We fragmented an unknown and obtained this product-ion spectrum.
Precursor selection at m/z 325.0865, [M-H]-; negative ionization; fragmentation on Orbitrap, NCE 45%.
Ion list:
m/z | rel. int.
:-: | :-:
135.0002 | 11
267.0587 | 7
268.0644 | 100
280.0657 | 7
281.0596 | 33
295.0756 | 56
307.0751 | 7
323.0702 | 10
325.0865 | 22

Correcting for [M-H]-, the parent compound comes out at 325.0865 + 1.0073 = 326.0938 Da.
Within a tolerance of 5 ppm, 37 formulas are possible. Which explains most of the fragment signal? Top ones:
C17H15ClN4O +1.0 ppm, 100%
C16H15N4O2P +1.6 ppm, 100%
C13H16FN4O3P -1.9 ppm, 100%
The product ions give C17H15ClN4O and C16H15N4O2P the same support; formula: C17H15ClN4O (+1.0 ppm, RDBE 12).
Working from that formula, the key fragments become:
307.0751 C17H12ClN4-, loss of water (H2O)
295.0756 C16H12ClN4-, loss of formaldehyde (CH2O)
281.0596 C15H10ClN4-, loss of C2H4O
280.0657 C16H11ClN3-, loss of CH3NO
268.0644 C15H11ClN3-, loss of C2H3NO
These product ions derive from OCCNc1nc(-c2ccccc2)nnc1-c1ccc(Cl)cc1, molecular formula C17H15ClN4O.
